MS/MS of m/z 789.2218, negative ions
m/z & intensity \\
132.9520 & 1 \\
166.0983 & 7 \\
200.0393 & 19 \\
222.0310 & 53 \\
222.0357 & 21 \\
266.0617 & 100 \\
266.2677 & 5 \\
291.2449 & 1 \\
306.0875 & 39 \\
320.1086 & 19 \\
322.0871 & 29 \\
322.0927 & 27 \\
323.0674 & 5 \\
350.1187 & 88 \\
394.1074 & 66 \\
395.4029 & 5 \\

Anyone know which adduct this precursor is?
[2M-H]-
Theoretical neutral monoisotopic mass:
395.1151
Q: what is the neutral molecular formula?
C17H21N3O6S
Structural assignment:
CCOc1ccc(S(=O)(=O)Nc2ccn(C3CCOCC3)n2)cc1C(=O)O
Instrument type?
Bruker timsTOF Pro 2
CE:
40 eV
Collision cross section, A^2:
251.2
